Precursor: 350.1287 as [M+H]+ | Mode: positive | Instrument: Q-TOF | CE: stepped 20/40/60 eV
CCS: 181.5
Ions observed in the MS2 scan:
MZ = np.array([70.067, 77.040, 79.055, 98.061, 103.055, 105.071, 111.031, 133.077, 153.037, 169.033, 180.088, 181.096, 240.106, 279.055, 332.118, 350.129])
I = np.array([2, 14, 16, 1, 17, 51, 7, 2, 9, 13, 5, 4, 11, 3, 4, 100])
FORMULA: C15H19N5O3S
SMILES: CCc1cccc(S(=O)(=O)Nc2[nH]nnc2C(=O)N2CCCC2)c1
